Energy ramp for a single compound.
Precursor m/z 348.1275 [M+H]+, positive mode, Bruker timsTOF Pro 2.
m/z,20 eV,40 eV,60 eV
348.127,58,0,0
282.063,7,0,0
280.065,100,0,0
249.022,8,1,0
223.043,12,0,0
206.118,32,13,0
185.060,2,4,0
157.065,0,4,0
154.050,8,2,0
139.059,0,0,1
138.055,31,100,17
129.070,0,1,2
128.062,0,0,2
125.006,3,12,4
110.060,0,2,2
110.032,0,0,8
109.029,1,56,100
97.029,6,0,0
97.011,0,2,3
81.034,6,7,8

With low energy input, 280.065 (C13H14NO4S+) is the prominent product ion; with high energy input, 109.029 (C6H5O2+) is.
FRAGMENTS: 280.065 C13H14NO4S+; 223.043 C11H11O3S+; 206.118 C12H16NO2+; 138.055 C7H8NO2+; 125.006 C6H5OS+; 109.029 C6H5O2+
FORMULA: C18H21NO4S
SMILES: CN(C(=O)c1occc1CS(=O)(=O)c1ccccc1)C1CCCC1
